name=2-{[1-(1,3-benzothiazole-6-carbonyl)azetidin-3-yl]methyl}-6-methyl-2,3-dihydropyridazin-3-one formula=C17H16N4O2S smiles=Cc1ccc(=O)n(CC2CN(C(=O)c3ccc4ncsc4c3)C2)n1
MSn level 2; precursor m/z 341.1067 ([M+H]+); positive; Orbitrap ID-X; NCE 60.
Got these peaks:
162.001 100
123.055 17
111.055 14
134.006 8
181.097 6
135.091 5
152.016 5
69.033 4
163.086 4
151.086 4
95.060 3
141.066 3
